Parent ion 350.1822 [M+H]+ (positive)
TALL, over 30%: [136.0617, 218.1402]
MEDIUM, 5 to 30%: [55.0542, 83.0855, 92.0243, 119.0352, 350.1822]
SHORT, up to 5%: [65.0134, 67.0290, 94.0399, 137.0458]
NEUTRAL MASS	349.1750
FORMULA	C16H23N5O4
FRAGMENTS	218.1402 C11H16N5+, 136.0617 C5H6N5+, 119.0352 C5H3N4+, 83.0855 C6H11+, 55.0542 C4H7+
DIAGNOSTIC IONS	136.0617 = protonated adenine
CLASS	Nucleosides, nucleotides, and analogues > Purine nucleosides
SMILES	OCC1OC(n2cnc3c(NC4CCCCC4)ncnc32)C(O)C1O
NAME	N6-Cyclohexyladenosine
INSTRUMENT	Orbitrap ID-X, MSn scans merged into one pseudo-MS2
COLLISION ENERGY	stepped or merged NCE 20/30/40/60
